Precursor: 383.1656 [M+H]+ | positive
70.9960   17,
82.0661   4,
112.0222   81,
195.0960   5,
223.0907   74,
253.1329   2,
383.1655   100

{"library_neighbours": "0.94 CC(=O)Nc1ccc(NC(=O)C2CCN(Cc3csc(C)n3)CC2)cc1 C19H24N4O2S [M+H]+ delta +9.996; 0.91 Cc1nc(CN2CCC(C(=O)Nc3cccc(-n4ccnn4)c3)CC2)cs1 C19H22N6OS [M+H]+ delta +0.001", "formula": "C19H22N6OS", "fragments": "223.0907 C11H15N2OS+, 195.0960 C10H15N2S+, 112.0222 C5H6NS+, 82.0661 C5H8N+", "smiles": "Cc1nc(CN2CCC(C(=O)Nc3ccc(-n4nccn4)cc3)CC2)cs1", "instrument": "Bruker timsTOF Pro 2", "collision_energy": "20/40/60 eV combined", "ccs": "197.6"}
